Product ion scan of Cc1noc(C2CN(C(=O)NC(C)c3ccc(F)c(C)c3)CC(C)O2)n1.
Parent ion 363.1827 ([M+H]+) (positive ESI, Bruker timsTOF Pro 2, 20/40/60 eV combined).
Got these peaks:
       m/e    rel_int
---------------------
    91.055          8
   115.054         19
   117.071         14
   135.062          2
   137.077        100
   152.045          4
   184.110          3
   210.089         32
   227.115         21
Collision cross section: 189.3
